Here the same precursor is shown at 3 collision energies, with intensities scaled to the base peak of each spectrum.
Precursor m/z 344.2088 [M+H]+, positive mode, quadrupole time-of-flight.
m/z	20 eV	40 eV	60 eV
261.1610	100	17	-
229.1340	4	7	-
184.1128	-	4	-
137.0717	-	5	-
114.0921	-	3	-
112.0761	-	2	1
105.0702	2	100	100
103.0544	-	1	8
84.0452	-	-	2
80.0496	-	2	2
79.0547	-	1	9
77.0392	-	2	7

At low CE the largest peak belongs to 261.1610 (C15H21N2O2+); by high CE, 105.0702 (C8H9+) is largest.
{"formula": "C18H25N5O2", "smiles": "COC1CC(c2nncn2C)N(CC(=O)NCc2cccc(C)c2)C1", "name": "2-[(2S,4R)-4-methoxy-2-(4-methyl-4H-1,2,4-triazol-3-yl)pyrrolidin-1-yl]-N-[(3-methylphenyl)methyl]acetamide"}
